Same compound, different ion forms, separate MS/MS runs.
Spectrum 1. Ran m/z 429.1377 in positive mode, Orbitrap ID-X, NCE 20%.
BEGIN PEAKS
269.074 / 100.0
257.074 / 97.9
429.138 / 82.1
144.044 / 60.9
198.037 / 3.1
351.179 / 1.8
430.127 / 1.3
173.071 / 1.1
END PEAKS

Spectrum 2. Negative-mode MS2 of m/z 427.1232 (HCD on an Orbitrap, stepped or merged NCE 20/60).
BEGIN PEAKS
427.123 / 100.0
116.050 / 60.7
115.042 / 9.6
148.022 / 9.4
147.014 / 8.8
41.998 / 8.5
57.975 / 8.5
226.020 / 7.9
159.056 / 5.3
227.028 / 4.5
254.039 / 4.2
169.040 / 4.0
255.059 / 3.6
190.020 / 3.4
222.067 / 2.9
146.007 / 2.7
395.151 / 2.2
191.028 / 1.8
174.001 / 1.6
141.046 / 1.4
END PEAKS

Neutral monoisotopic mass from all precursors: 428.1304 from 429.1377 as [M+H]+; 428.1305 from 427.1232 as [M-H]-.
1. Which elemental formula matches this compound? C24H20N4O2S
2. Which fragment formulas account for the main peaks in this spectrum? from the [M+H]+ precursor, 269.074 C15H13N2OS+; 257.074 C14H13N2OS+; 198.037 C12H8NS+; 144.044 C9H6NO+
3. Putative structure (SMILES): CCN1C(=O)c2cccnc2Sc2cc(CNC(=O)c3cccc4[nH]ccc34)ccc21
4. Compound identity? N-[(6-ETHYL-5-OXO-5,6-DIHYDROPYRIDO[2,3-B][1,5]BENZOTHIAZEPIN-9-YL)METHYL]-1H-INDOLE-4-CARBOXAMIDE
